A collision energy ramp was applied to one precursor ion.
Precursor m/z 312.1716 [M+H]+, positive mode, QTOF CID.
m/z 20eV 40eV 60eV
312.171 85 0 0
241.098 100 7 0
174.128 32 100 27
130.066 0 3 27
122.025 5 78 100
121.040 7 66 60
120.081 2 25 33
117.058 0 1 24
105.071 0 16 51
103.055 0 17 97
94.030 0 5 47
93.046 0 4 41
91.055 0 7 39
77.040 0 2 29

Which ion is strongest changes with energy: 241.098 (C14H13N2O2+) at the low end, 122.025 (C6H4NO2+) at the high end.
Note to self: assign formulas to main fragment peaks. 241.098 C14H13N2O2+, 174.128 C12H16N+, 130.066 C9H8N+, 122.025 C6H4NO2+, 121.040 C6H5N2O+, 120.081 C8H10N+, 117.058 C8H7N+, 105.071 C8H9+. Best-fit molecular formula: C18H21N3O2. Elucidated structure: O=C(NC(CN1CCCC1)c1ccccc1)c1cccnc1O.
